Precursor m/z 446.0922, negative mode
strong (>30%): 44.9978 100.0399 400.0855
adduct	[M+HCOO]-
formula	C20H17ClFN3O3
precursor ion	C21H18ClFN3O5-
fragments	400.0855 C20H16ClFN3O3-, 100.0399 C4H6NO2-
smiles	CC(CO)NC(=O)c1cc(-c2ccc(Cl)cc2)nn(-c2cccc(F)c2)c1=O
instrument	Orbitrap ID-X
collision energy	NCE 15
